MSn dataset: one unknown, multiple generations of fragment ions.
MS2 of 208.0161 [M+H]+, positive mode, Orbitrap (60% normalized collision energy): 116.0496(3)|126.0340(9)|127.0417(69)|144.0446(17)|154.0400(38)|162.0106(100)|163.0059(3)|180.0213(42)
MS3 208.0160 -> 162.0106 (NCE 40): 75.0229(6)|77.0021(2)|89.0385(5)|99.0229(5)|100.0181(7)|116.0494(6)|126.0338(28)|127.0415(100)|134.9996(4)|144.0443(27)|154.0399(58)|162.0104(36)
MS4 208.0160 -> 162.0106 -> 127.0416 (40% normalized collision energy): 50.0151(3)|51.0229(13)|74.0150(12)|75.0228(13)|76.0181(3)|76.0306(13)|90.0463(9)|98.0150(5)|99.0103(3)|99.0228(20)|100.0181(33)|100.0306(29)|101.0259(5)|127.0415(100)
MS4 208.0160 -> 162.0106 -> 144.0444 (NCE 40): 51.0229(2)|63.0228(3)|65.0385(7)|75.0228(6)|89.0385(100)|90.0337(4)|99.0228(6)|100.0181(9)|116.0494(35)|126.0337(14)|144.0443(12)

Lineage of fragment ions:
C10H7ClNO2+ -(CH2O2)-> C9H5ClN+ -(Cl)-> C9H5N+
- Give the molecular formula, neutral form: C10H6ClNO2
- Annotated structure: O=C(O)c1nc2ccccc2cc1Cl
